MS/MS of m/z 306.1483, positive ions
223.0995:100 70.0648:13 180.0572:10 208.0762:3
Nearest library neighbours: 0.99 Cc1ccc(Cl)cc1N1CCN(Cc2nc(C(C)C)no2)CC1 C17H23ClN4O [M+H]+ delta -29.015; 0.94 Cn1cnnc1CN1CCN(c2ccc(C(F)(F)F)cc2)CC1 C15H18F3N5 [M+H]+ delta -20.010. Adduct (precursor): [M+H]+. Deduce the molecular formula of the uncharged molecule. C15H20ClN5. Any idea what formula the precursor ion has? C15H21ClN5+. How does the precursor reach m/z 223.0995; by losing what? C3H5N3. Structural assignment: Cc1ccc(Cl)cc1N1CCN(Cc2nncn2C)CC1. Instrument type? Orbitrap ID-X. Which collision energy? 30% (normalized).
